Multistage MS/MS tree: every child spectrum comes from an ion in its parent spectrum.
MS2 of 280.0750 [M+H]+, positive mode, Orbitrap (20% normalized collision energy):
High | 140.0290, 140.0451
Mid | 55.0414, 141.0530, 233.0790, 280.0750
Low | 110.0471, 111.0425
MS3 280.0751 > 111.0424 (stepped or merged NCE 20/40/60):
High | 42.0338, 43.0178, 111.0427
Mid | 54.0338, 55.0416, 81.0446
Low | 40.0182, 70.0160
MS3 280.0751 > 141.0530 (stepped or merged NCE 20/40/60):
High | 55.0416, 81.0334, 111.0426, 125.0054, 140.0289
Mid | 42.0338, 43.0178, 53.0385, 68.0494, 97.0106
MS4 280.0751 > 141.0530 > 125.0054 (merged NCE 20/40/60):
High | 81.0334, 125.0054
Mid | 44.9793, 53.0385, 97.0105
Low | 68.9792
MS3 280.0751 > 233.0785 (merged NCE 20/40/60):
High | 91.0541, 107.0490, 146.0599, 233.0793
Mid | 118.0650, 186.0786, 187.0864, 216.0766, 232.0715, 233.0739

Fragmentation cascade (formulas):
C12H14N3O3S+ -(C8H9O2S)-> C4H5N3O+
C12H14N3O3S+ -(C7H7OS)-> C5H7N3O2+
C12H14N3O3S+ -(CH3S)-> C11H11N3O3+
1. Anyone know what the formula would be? C12H13N3O3S
2. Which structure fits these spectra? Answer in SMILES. CSc1ccc(OCc2ncc([N+](=O)[O-])n2C)cc1
3. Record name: Fexinidazole
